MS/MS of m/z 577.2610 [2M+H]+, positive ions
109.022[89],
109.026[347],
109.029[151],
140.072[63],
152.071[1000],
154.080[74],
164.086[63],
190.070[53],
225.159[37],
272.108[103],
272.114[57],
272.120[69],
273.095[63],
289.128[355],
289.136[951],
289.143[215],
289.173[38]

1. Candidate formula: C16H17FN2O2
2. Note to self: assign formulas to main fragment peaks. 272.108 C16H15FNO2+; 164.086 C10H11FN+; 152.071 C8H10NO2+; 109.026 C6H5O2+
3. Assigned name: 3-(3-fluorophenyl)-1-(3-methylfuran-2-carbonyl)piperazine
4. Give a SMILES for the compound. c1ccc(F)cc1C1CN(C(=O)c2occc2C)CCN1
5. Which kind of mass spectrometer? Bruker timsTOF Pro 2
6. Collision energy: 20/40/60 eV combined
7. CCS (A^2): 239.1
